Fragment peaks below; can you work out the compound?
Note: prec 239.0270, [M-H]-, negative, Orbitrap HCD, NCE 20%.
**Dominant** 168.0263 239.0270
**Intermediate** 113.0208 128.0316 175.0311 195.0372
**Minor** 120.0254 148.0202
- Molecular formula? C10H6F2N2O3
- Connectivity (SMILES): O=C(O)c1nn(-c2ccc(F)cc2F)cc1O
